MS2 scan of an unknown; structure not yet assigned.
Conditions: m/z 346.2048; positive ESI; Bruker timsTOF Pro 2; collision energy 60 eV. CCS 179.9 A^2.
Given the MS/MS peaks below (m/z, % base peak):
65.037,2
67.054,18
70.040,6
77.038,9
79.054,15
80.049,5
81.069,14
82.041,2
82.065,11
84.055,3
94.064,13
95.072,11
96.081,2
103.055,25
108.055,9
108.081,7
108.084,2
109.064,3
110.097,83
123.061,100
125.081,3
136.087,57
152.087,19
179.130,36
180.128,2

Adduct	[M+H]+
Neutral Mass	345.1965
Precursor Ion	C18H25FN5O+
Fragments	179.130 C9H15N4+, 136.087 C7H10N3+, 123.061 C8H8F+, 110.097 C7H12N+, 103.055 C8H7+
Diagnostic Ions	77.038 = phenyl
Formula	C18H24FN5O
Rdbe	9
Groups	amide; tertiary amine; benzene ring; piperidine; aryl fluoride
Smiles	C(CNC(=O)CN1CCCC(Cn2cncn2)C1)c1ccc(F)cc1
